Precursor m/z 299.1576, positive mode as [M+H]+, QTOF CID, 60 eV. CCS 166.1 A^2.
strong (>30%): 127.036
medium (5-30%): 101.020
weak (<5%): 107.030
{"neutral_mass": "298.1493", "formula": "C15H20F2N2O2", "groups": "carboxylic acid, tertiary amine, benzene ring, piperazine, aryl fluoride", "smiles": "CCC(c1ccc(F)cc1F)N1CCN(CC(=O)O)CC1"}
